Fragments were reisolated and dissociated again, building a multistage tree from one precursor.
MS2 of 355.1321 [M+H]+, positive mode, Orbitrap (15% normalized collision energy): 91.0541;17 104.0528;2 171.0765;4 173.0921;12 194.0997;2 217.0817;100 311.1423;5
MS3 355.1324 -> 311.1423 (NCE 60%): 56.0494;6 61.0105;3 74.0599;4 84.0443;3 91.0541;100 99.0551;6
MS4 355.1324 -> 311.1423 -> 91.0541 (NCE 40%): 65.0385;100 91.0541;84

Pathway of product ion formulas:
C16H23N2O5S+ -(CO2)-> C15H23N2O3S+ -(C8H16N2O3S)-> C7H7+
Q: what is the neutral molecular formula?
C16H22N2O5S
Connectivity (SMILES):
CSCCC(NC(=O)OCc1ccccc1)C(=O)NC(C)C(=O)O
